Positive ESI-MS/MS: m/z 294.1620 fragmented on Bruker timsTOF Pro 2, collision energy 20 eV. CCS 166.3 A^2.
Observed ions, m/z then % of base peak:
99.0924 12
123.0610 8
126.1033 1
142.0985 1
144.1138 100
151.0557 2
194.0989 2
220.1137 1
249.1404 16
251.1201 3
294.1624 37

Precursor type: [M+H]+. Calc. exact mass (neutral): 293.1540. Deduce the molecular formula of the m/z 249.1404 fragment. C14H18FN2O+. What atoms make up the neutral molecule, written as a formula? C15H20FN3O2. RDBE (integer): 7. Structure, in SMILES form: NC(=O)CN1CCN(C(=O)CCc2ccccc2F)CC1.
